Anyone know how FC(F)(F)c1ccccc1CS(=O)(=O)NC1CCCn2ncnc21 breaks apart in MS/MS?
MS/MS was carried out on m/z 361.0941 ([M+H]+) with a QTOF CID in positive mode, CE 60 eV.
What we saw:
mass/charge|RelativeIntensity
83.030|3.0
109.046|70.0
119.030|8.5
122.072|25.6
139.037|8.0
159.042|100.0
